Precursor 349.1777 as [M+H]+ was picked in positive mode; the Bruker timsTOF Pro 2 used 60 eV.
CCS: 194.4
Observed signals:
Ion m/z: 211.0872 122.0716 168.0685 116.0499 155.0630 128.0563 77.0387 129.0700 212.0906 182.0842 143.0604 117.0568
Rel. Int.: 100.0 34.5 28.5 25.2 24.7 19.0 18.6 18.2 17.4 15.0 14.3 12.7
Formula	C19H20N6O
Smiles	c1(-n2nc(C3CC3)cc2C(=O)NCc2nnc3n2CCC3)ccccc1
